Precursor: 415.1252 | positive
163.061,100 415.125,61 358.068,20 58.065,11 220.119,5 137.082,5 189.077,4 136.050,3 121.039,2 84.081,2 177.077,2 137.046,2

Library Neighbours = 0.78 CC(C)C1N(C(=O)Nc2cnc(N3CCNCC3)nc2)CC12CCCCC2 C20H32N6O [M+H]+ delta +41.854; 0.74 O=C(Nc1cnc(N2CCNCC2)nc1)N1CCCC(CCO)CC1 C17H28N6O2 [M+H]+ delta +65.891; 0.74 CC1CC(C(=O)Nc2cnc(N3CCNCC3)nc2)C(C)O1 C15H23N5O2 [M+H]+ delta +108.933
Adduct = [M+H]+
Formula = C17H18ClF3N6O
Fragments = 358.068 C14H12ClF3N5O+, 220.119 C10H14N5O+, 189.077 C9H9N4O+, 163.061 C7H7N4O+, 137.082 C6H9N4+, 58.065 C3H8N+
Smiles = CN1CCN(c2ncc(NC(=O)Nc3ccc(Cl)c(C(F)(F)F)c3)cn2)CC1
Instrument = Orbitrap ID-X, MSn scans merged into one pseudo-MS2
Collision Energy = merged NCE 20/40/45/60
